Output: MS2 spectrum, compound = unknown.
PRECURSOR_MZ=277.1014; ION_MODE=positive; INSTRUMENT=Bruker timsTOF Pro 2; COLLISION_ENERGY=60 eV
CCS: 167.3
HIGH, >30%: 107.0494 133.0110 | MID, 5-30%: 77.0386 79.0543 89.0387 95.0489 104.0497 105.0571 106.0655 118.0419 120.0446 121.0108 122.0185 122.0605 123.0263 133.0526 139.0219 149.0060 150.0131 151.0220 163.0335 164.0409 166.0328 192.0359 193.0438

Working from [M+H]+: M = 277.1014 - 1.0073 = 276.0941 Da.
Of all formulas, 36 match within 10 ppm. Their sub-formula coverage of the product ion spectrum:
C11H17FN2O3S -1.0 ppm, 82%
C14H16N2O2S +3.2 ppm, 100%
C9H17ClN6S +6.3 ppm, 84%
C7H13FN8OS +8.8 ppm, 100%
Rather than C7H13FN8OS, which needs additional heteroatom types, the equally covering C14H16N2O2S is selected (+3.2 ppm, RDBE 8).
Which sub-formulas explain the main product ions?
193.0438 C9H9N2OS+, loss of C5H8O
192.0359 C9H8N2OS+, loss of C5H9O
164.0409 C8H8N2S+, loss of C6H9O2
163.0335 C8H7N2S+, loss of C6H10O2
118.0419 C8H6O+, loss of C6H11N2OS
107.0494 C7H7O+, loss of C7H10N2OS
89.0387 C7H5+, loss of C7H12N2O2S
79.0543 C6H7+, loss of C8H10N2O2S
77.0386 C6H5+, loss of C8H12N2O2S; phenyl
Each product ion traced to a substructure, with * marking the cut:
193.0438 *Nc1nc(-c2ccc(O*)cc2)cs1
192.0359 *Nc1nc(-c2ccc(O*)cc2)cs1
118.0419 *CCOc1ccc(*)cc1
107.0494 *COc1ccc(*)cc1
Assigned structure CCCOc1ccc(-c2csc(NC(C)=O)n2)cc1; molecular formula C14H16N2O2S.
